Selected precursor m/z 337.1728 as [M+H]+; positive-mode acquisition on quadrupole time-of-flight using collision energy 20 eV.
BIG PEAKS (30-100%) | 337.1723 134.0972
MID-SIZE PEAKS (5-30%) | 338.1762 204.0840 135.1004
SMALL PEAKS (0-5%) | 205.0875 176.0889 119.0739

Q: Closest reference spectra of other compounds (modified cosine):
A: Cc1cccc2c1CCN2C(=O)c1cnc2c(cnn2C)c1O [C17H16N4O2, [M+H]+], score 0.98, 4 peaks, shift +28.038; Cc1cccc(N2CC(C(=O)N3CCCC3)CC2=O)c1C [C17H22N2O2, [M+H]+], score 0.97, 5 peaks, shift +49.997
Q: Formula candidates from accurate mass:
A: C18H22F2N2O2 (+1.8 ppm), C11H19F3N8O (+6.3 ppm), C24H20N2 (+8.6 ppm); 40 CHNOPSFCl formulas within 10 ppm
Q: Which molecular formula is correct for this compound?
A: C18H22F2N2O2
Q: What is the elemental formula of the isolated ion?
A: C18H23F2N2O2+
Q: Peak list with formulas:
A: 204.0840 C9H12F2NO2+
Q: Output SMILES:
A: CCc1ccccc1N1CC(C(=O)N2CC(CC(F)F)C2)CC1=O
